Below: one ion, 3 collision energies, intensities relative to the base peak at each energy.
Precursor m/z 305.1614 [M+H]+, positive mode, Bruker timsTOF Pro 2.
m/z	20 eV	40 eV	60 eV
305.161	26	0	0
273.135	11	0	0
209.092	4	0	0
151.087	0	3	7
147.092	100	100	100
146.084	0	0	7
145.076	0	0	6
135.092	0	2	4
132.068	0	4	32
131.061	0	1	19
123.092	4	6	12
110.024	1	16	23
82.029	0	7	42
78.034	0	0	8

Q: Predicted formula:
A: C15H20N4O3
Q: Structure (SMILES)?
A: COC1CC(c2nc(C)c(C)[nH]2)N(C(=O)c2ocnc2C)C1
